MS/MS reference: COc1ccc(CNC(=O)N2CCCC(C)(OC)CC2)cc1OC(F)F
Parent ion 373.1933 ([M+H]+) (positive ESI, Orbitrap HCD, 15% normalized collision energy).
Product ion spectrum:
- SHORT (<5%): 170.1176 [C9H16NO2+], 245.0923 [C13H13N2O3+], 301.1547 [C17H21N2O3+]
- MEDIUM (5-30%): 112.1120 [C7H14N+], 138.0913 [C8H12NO+], 167.1180 [C9H15N2O+], 373.1914 [C18H27F2N2O4+]
- TALL (>30%): 187.0566 [C9H9F2O2+], 341.1669 [C17H23F2N2O3+]
